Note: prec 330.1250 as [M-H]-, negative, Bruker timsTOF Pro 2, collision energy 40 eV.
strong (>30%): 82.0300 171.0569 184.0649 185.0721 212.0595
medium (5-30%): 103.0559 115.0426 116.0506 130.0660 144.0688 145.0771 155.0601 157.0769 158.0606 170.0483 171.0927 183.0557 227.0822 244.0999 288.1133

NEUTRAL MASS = 331.1321
PRECURSOR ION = C20H16N3O2-
FORMULA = C20H17N3O2
RDBE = 14
GROUPS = amide; benzene ring; indole
SMILES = c1ccccc1-c1noc(C)c1C(=O)Nc1ccc2[nH]c(C)cc2c1
